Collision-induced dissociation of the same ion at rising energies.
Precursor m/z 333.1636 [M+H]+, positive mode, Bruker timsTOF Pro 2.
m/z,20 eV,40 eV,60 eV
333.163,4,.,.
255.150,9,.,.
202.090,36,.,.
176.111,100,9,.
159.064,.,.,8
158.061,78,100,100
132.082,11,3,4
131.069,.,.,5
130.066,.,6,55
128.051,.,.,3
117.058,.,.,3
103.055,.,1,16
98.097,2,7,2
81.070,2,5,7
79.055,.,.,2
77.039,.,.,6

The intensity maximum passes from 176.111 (C8H18NOS+) at low energy to 158.061 (C10H8NO+) at high energy.
1. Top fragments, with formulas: 202.090 C9H16NO2S+, 176.111 C8H18NOS+, 158.061 C10H8NO+, 132.082 C9H10N+, 130.066 C9H8N+
2. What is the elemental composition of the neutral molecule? C18H24N2O2S
3. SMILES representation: CCS(=O)C1CCCC(NC(=O)c2c(C)[nH]c3ccccc23)C1
